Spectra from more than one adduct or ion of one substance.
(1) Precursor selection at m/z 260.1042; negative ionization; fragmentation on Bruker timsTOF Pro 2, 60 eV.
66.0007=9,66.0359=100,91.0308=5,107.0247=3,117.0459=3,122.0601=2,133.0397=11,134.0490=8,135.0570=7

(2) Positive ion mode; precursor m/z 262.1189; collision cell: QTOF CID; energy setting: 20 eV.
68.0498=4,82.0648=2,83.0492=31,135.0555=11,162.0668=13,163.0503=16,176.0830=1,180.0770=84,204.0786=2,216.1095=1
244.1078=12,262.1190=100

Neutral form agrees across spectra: 261.1115 from 260.1042 as [M-H]-, 261.1116 from 262.1189 as [M+H]+.
Formula	C13H15N3O3
Fragments	from the [M-H]- precursor, 135.0570 C7H7N2O-, 134.0490 C7H6N2O-, 133.0397 C7H5N2O-, 66.0359 C4H4N-, 66.0007 C3NO-
Smiles	C=C1COCC1NC(=O)c1cc(=O)[nH]c(C2CC2)n1
